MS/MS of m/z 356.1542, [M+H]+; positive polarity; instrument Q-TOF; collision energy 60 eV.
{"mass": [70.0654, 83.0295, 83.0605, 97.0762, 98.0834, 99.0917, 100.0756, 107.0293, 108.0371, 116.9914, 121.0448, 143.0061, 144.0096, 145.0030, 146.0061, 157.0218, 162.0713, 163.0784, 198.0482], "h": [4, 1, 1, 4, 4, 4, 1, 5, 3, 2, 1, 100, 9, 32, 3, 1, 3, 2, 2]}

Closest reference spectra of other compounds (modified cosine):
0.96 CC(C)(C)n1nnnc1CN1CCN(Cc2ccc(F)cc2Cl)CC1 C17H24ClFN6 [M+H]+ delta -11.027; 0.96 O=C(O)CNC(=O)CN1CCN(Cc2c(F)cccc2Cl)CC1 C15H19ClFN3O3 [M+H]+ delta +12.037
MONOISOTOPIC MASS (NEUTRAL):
355.1463
Candidate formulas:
C13H24F2N3O4P (-0.9 ppm), C14H26FNO6S (+1.2 ppm), C17H23ClFN3O2 (+1.8 ppm), C13H16F3N9 (-3.2 ppm), C10H22FN7O4S (+8.8 ppm); 56 CHNOPSFCl formulas within 10 ppm
Deduce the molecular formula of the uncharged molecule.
C17H23ClFN3O2
Functional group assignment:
amide; tertiary amine; benzene ring; piperazine; morpholine; aryl fluoride; aryl chloride
Best-matching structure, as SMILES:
O=C(CN1CCN(Cc2ccc(F)cc2Cl)CC1)N1CCOCC1
